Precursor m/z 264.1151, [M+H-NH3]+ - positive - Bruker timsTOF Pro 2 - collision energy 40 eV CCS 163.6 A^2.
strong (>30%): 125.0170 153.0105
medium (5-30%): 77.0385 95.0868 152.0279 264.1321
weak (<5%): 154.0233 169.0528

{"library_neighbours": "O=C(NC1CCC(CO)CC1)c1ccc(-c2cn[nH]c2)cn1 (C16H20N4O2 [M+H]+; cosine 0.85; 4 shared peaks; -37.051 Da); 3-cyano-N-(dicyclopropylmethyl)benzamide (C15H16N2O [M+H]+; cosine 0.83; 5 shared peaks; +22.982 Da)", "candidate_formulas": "C15H21ClN2O (+0.5 ppm), C13H25FOS2 (+4.6 ppm), C13H26ClO2P (-5.4 ppm), C8H18ClFN8 (+6.0 ppm), C10H21FN4O2S (-9.1 ppm); 18 CHNOPSFCl formulas within 10 ppm", "formula": "C15H21ClN2O", "fragments": "153.0105 C8H6ClO+, 152.0279 C8H7ClN+, 125.0170 C7H6Cl+, 95.0868 C7H11+, 77.0385 C6H5+", "groups": "amide, primary amine, benzene ring, aryl chloride", "smiles": "C(N)C(NC(=O)c1cc(C)cc(Cl)c1)C1CCCC1"}
